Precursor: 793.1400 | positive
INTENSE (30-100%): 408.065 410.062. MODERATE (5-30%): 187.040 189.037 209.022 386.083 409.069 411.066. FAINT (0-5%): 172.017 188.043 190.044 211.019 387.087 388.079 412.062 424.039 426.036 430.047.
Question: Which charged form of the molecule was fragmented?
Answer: [2M+Na]+
Question: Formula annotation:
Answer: C17H20ClNO5S
Question: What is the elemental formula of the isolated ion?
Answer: C34H40Cl2N2NaO10S2+
Question: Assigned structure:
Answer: CCc1ccc(OC)c(S(=O)(=O)Nc2cc(OC)c(Cl)cc2OC)c1
Question: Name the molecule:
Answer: N-(4-chloro-2,5-dimethoxyphenyl)-5-ethyl-2-methoxybenzene-1-sulfonamide
Question: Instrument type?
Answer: Bruker timsTOF Pro 2
Question: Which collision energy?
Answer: stepped 20/40/60 eV
Question: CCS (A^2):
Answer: 271.2
